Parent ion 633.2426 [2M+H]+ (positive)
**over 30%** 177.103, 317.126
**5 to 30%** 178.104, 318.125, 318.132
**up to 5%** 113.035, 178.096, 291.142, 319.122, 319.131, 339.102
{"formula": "C15H16N4O4", "fragments": "177.103 C10H13N2O+", "smiles": "C1CN(C)C(=O)c2cc(NC(=O)CN3CC(=O)NC3=O)ccc21", "instrument": "Bruker timsTOF Pro 2", "collision_energy": "40 eV", "ccs": "227.6"}
